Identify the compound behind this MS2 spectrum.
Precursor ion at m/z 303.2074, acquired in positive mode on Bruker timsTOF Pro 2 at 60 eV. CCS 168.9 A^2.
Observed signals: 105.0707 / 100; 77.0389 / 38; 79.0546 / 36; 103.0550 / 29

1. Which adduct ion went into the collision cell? [M+H]+
2. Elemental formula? C18H26N2O2
3. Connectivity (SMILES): CC(NC(=O)N(CCc1ccccc1)C1CCOC1)C1CC1
4. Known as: 3-(1-cyclopropylethyl)-1-(oxolan-3-yl)-1-(2-phenylethyl)urea
